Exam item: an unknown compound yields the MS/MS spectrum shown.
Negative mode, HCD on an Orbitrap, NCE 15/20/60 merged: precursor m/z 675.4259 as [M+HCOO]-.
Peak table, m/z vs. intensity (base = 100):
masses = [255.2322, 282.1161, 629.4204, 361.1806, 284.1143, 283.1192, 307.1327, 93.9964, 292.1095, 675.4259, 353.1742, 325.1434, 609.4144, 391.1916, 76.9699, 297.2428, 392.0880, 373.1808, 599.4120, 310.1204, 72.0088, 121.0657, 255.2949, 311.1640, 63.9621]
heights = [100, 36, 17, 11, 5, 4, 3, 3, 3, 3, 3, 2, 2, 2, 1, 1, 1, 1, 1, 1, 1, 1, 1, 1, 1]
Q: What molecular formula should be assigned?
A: C38H59FO6
Q: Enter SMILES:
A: C(CCCC)CCCCCCCCCCC(=O)OCC(=O)C1(O)C(C)CC2C3CCC4=CC(=O)C=CC4(C)C3(F)C(O)CC21C
Q: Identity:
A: dexamethasone palmitate
